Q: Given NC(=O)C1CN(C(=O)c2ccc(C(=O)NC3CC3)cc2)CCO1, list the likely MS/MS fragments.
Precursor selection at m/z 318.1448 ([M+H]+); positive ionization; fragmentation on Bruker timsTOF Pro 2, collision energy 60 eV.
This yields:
DOMINANT, 30-100%: m/z 104.026
INTERMEDIATE, 5-30%: m/z 76.031 115.055 117.058 132.022 145.053 160.076
MINOR, 0-5%: m/z 103.019
Collision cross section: 180.8
